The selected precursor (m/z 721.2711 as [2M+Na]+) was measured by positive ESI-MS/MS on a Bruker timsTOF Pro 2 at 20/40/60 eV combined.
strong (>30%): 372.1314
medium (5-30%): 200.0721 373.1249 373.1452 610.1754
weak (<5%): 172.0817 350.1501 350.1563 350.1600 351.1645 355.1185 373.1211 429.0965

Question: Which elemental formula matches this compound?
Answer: C20H19N3O3
Question: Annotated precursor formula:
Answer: C40H38N6NaO6+
Question: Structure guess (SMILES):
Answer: Cc1ccc(NC(=O)C(C)n2ccc3ccccc3c2=O)cc1C(N)=O
Question: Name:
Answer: 2-methyl-5-[2-(1-oxo-1,2-dihydroisoquinolin-2-yl)propanamido]benzamide
